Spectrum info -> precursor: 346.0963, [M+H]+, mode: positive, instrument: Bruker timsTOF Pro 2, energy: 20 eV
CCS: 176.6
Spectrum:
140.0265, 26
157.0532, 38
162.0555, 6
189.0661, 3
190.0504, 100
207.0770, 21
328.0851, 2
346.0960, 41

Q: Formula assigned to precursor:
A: C17H17ClN3O3+
Q: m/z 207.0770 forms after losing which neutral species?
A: C7H6ClN
Q: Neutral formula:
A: C17H16ClN3O3
Q: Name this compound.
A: N-[(1S)-1-(5-chloropyridin-2-yl)ethyl]-2-[2-(furan-2-yl)-5-methyl-1,3-oxazol-4-yl]acetamide
Q: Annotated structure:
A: Cc1oc(-c2ccco2)nc1CC(=O)NC(C)c1ccc(Cl)cn1
